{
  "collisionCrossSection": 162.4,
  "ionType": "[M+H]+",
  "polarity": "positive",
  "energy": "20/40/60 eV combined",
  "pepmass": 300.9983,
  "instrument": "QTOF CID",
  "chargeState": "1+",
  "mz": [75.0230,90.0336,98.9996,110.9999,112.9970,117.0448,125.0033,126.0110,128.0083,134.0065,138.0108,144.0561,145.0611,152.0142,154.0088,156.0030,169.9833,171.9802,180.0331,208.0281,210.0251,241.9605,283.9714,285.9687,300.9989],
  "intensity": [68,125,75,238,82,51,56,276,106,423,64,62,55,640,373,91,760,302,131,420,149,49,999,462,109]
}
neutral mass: 299.9906
precursor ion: C10H10ClN4OS2+
fragments: 283.9714 C10H7ClN3OS2+; 126.0110 C6H5ClN+; 110.9999 C6H4Cl+
neutral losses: H3N (ammonia) to 283.9714
formula: C10H9ClN4OS2
rdbe: 8
groups: amide, aniline nitrogen, thioether, benzene ring, aryl chloride
smiles: Clc1ccccc1Nc1nnc(SCC(N)=O)s1
